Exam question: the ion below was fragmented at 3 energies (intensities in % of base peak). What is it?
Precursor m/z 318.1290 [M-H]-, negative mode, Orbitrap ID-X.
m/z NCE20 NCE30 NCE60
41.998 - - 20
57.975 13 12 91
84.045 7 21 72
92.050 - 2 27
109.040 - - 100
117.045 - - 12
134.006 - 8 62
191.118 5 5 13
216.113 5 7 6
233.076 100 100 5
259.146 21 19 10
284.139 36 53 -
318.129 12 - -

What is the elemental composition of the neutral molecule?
C16H21N3O2S
What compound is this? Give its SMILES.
c1cc(C(=O)NC(C)(C)C)ccc1NC(=S)NC(=O)C1CC1
